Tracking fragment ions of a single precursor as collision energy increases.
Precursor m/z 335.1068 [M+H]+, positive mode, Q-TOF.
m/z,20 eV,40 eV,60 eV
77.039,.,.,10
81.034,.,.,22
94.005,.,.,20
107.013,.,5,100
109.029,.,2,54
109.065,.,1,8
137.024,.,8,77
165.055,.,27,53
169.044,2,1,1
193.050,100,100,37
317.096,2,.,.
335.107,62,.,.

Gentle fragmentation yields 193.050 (C10H9O4+) as the main ion, while stronger fragmentation makes 107.013 (C6H3O2+) the main ion.
Formula: C16H18N2O4S
Smiles: COc1cc(C(=O)Nc2nc(C(C)C)cs2)cc2c1OCCO2
